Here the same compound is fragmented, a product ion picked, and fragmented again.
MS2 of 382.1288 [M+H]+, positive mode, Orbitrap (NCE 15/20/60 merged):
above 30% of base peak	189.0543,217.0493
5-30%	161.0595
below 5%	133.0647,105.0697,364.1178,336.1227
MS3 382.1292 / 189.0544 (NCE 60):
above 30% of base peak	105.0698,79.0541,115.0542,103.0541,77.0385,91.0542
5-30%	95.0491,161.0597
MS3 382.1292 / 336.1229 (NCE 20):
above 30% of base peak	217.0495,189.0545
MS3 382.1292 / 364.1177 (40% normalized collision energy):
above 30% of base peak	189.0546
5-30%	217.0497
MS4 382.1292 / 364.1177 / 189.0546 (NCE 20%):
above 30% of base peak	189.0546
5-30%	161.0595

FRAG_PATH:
C21H20NO6+, minus C10H11NO3 gives C11H9O3+
C21H20NO6+, minus CH2O2 gives C20H18NO4+
C21H20NO6+, minus H2O gives C21H18NO5+, minus C10H9NO2 gives C11H9O3+
Formula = C21H19NO6
Class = Carboxylic acids and derivatives
Name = EiM07-28439
Smiles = Cc1c(CC(=O)NC(Cc2ccccc2)C(=O)O)c(=O)oc2cc(O)ccc12
